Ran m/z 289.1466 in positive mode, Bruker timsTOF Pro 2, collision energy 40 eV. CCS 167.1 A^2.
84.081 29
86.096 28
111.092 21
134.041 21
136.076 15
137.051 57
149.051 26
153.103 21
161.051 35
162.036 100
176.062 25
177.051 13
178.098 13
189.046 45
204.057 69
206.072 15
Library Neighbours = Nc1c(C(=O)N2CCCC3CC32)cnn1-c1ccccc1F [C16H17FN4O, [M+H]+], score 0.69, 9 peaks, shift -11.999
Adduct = [M+H]+
Candidate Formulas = C15H17FN4O (+2.4 ppm), C7H21FN6O3S (+4.6 ppm), C9H22ClFN4O3 (+10.0 ppm); 23 CHNOPSFCl formulas within 10 ppm
Formula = C15H17FN4O
Groups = amide, benzene ring, pyrrolidine, pyrazole, aryl fluoride
Smiles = CC1CCN(C(=O)c2cnn(-c3ccccc3F)c2N)C1
